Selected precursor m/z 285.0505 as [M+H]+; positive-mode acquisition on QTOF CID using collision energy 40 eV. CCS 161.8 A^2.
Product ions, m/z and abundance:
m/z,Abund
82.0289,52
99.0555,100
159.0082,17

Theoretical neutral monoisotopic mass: 284.0431
Interpreted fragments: 159.0082 C7H5F2S+; 99.0555 C4H7N2O+; 82.0289 C4H4NO+
Note: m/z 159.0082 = C7H5F2S+
MolecularFormula: C12H10F2N2O2S
How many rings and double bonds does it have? 8
What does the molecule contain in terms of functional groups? amide; thioether; benzene ring; aryl fluoride
SMILES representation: Cc1cc(NC(=O)CSc2ccc(F)c(F)c2)on1
